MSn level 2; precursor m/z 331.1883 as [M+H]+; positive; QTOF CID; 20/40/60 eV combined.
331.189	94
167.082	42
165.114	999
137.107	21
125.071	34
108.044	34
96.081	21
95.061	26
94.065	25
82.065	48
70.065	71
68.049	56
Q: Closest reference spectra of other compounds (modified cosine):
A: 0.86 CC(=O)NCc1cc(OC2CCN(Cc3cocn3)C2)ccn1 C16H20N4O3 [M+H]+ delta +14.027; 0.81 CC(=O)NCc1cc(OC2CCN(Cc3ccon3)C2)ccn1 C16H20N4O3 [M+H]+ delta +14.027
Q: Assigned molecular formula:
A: C16H22N6O2
Q: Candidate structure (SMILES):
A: CC(=O)NCc1cc(OC2CCN(Cc3cn(C)nn3)C2)ccn1
